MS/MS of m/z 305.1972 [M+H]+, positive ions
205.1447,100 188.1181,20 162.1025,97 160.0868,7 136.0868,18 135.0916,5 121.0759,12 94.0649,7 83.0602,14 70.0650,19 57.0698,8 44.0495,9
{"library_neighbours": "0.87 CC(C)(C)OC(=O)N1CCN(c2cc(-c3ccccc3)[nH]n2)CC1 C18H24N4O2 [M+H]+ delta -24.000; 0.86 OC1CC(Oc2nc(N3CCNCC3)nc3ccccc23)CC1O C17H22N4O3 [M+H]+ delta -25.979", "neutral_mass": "304.1899", "formula": "C16H24N4O2", "diagnostic_ions": "57.0698 = butyl cation", "rdbe": "7", "smiles": "CC(C)(C)OC(=O)N1CCN(c2ccc(C3CC3)nn2)CC1", "name": "Tert-butyl 4-(6-cyclopropylpyridazin-3-yl)piperazine-1-carboxylate", "instrument": "Orbitrap ID-X", "collision_energy": "60% (normalized)"}
